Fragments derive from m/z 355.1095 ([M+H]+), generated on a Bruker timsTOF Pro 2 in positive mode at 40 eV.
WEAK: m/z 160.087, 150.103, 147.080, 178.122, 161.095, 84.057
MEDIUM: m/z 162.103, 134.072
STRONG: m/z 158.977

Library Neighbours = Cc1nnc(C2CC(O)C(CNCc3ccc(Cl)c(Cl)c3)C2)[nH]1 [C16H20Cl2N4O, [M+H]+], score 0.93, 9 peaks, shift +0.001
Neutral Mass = 354.1014
Formula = C16H20Cl2N4O
Fragments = 162.103 C9H12N3+; 160.087 C9H10N3+; 158.977 C7H5Cl2+; 134.072 C7H8N3+
Smiles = Cc1nnc(C2CC(O)C(CNCc3ccc(Cl)cc3Cl)C2)[nH]1
Name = (1R,2R)-2-({[(2,4-dichlorophenyl)methyl]amino}methyl)-4-(5-methyl-4H-1,2,4-triazol-3-yl)cyclopentan-1-ol
